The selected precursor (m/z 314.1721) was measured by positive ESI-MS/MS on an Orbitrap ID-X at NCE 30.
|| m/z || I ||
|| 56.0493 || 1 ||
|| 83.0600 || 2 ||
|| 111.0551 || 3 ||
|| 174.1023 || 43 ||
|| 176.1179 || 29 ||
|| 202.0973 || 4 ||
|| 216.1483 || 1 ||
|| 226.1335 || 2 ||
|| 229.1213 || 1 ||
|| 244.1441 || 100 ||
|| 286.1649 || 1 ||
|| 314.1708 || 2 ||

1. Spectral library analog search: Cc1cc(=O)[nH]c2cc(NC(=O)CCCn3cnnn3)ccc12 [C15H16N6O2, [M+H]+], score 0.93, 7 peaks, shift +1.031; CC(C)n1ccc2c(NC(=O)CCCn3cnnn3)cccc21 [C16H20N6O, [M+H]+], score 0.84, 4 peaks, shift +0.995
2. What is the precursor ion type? [M+H]+
3. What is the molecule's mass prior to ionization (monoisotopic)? 313.1651
4. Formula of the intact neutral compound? C15H19N7O
5. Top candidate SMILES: CC(C)c1nc2ccc(NC(=O)CCCn3cnnn3)cc2[nH]1
